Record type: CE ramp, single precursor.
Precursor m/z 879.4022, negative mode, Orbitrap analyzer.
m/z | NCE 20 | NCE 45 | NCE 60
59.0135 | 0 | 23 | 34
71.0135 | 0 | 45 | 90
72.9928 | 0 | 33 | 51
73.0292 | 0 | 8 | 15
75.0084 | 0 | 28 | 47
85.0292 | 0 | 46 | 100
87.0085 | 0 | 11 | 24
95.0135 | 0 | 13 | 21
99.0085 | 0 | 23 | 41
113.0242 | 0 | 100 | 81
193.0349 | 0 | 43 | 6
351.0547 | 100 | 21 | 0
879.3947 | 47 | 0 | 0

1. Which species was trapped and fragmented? [M-H]-
2. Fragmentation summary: 193.0349 C6H9O7-, 113.0242 C5H5O3-, 99.0085 C4H3O3-, 87.0085 C3H3O3-, 85.0292 C4H5O2-, 75.0084 C2H3O3-, 73.0292 C3H5O2-, 72.9928 C2HO3-
3. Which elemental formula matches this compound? C44H64O18
4. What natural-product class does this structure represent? Terpenoids > Triterpenoids
5. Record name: 22-Acetoxyglycyrrhizin
6. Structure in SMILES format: OC(=O)C1OC(OC2CCC3(C)C(CCC4(C)C3C(=O)C=C3C5CC(C)(C(=O)O)CC(OC(C)=O)C5(C)CCC34C)C2(C)C)C(OC2OC(C(=O)O)C(O)C(O)C2O)C(O)C1O
